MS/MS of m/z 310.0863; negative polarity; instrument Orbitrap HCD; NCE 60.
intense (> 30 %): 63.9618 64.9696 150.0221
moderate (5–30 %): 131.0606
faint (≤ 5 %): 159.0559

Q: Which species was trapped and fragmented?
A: [M-H]-
Q: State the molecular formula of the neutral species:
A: C13H17N3O4S
Q: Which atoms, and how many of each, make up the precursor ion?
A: C13H16N3O4S-
Q: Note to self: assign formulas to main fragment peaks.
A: 159.0559 C9H7N2O-; 64.9696 HO2S-; 63.9618 O2S-
Q: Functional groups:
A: sulfonamide, morpholine, furan, pyrazole
Q: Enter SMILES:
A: Cc1[nH]nc(-c2ccc(S(=O)(=O)N3CCOCC3)o2)c1C
Q: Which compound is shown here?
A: 4-{[5-(3,4-DIMETHYL-1H-PYRAZOL-5-YL)FURAN-2-YL]SULFONYL}MORPHOLINE
